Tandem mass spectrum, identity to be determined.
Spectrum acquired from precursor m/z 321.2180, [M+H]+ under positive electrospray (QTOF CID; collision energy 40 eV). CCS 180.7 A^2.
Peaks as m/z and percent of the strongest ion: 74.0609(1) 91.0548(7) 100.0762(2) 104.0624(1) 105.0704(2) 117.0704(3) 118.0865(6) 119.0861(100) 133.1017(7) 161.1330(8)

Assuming [M+H]+, subtracting the adduct gives 321.2180 - 1.0073 = 320.2107 Da for the neutral.
There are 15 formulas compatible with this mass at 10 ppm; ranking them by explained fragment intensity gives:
C18H28N2O3 +2.3 ppm, 99%
C16H25FN6 -5.5 ppm, 93%
C11H25FN8O2 +7.1 ppm, 12%
C15H29FN2O4 -1.3 ppm, 6%
Alternative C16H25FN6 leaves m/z 118.0865 unexplained; C18H28N2O3 annotates it as C5H12NO2+.
Looks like C18H28N2O3 is the answer: fragments fit, +2.3 ppm, RDBE 6.
Subformula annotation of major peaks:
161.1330 C12H17+, loss of C6H12N2O3
133.1017 C10H13+, loss of C8H16N2O3
119.0861 C9H11+, loss of C9H18N2O3
118.0865 C5H12NO2+, loss of C13H17NO
91.0548 C7H7+, loss of C11H22N2O3; benzyl/tropylium
Substructures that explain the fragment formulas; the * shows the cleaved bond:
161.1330 *C(c1ccc(CC)cc1)C(C)C
133.1017 *c1ccc(C(*)C(C)C)cc1
119.0861 *C(*)c1ccc(CC)cc1
118.0865 *N1CCOC(CO)C1
The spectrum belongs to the C18H28N2O3 compound CCc1ccc(C(NC(=O)N2CCOC(CO)C2)C(C)C)cc1.
